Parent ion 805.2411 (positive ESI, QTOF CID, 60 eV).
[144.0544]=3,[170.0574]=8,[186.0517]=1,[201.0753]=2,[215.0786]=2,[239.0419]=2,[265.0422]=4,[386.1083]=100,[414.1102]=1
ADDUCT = [2M+Na]+
FORMULA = C18H16F3N5O2
SMILES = COc1ccccc1CNC(=O)Cn1nnc(-c2cccc(C(F)(F)F)c2)n1
